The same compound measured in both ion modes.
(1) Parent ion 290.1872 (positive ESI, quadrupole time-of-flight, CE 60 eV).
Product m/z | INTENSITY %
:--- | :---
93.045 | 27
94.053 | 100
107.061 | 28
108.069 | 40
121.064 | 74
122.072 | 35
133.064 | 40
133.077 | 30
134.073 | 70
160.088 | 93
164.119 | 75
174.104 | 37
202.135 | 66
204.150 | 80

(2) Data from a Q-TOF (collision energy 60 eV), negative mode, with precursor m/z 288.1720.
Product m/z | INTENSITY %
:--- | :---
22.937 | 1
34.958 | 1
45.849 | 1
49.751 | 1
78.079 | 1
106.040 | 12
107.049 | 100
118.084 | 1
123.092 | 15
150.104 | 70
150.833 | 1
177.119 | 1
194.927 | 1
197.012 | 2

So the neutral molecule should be 289.1799 from 290.1872 as [M+H]+; 289.1793 from 288.1720 as [M-H]-.
Formula	C16H23N3O2
Fragments	from the [M+H]+ precursor, 204.150 C12H18N3+; 164.119 C9H14N3+; 160.088 C9H10N3+; 121.064 C8H9O+; 94.053 C5H6N2+
Smiles	CCCCc1cc(N2CC(C(=O)O)C(C3CC3)C2)ncn1
